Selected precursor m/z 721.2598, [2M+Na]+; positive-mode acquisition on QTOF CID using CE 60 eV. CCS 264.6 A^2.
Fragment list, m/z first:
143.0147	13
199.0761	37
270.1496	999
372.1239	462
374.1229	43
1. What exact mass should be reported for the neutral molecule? 349.1348
2. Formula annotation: C18H23NO4S
3. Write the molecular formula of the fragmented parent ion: C36H46N2NaO8S2+
4. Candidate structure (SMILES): CCc1ccc(-c2ccc(C(=O)N(C)C(C)CS(C)(=O)=O)o2)cc1
5. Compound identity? 5-(4-ethylphenyl)-N-(1-methanesulfonylpropan-2-yl)-N-methylfuran-2-carboxamide
